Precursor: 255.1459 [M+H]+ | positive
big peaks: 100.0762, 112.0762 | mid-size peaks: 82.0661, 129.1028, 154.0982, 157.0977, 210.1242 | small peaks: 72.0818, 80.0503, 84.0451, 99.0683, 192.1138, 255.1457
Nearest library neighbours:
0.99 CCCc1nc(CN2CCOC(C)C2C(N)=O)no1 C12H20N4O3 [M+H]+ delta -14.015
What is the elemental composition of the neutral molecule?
C11H18N4O3
What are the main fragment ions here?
157.0977 C7H13N2O2+, 112.0762 C6H10NO+, 100.0762 C5H10NO+
Fragment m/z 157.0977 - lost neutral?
C4H6N2O
functional_groups:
amide; tertiary amine; morpholine
SMILES:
CCc1nc(CN2CCOC(C)C2C(N)=O)no1
Instrument:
Bruker timsTOF Pro 2
Collision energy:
stepped 20/40/60 eV
CCS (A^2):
156.4
